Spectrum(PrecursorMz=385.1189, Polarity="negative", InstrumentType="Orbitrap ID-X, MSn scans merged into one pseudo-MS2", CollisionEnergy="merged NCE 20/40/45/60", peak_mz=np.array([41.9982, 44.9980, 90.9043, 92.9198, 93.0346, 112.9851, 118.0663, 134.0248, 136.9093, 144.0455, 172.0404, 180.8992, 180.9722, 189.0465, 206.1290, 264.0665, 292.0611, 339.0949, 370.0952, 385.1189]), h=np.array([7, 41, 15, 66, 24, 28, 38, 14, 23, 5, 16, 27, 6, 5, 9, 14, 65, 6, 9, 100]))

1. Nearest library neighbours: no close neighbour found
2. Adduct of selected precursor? [M-H]-
3. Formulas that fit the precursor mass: C16H28Cl2O6 (-0.3 ppm), C23H18N2O4 (-1.2 ppm), C13H22ClF3N6S (-1.4 ppm), C17H23ClN2O6 (+4.4 ppm), C11H21F2N6O5P (-4.5 ppm); 72 CHNOPSFCl formulas within 5 ppm
4. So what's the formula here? C23H18N2O4
5. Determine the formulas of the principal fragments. 292.0611 C17H10NO4-; 118.0663 C8H8N-; 93.0346 C6H5O-
6. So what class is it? Organooxygen compounds
7. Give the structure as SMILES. COc1ccc(C(=O)c2oc3cc(NC(=O)c4ccncc4)ccc3c2C)cc1
